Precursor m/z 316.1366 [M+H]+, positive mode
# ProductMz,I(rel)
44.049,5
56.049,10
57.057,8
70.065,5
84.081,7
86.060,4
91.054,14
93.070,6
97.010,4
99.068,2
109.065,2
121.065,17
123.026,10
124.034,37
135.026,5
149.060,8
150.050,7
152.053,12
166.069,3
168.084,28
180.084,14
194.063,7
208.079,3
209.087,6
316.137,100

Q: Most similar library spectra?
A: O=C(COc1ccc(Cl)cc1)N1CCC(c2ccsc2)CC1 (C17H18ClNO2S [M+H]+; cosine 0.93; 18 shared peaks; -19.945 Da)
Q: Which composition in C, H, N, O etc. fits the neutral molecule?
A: C18H21NO2S
Q: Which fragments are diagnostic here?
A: 84.081 = tetrahydropyridinium (piperidine type)
Q: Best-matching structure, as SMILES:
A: Cc1ccccc1OCC(=O)N1CCC(c2ccsc2)CC1
Q: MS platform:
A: Orbitrap ID-X
Q: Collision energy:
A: stepped or merged NCE 20/30/60
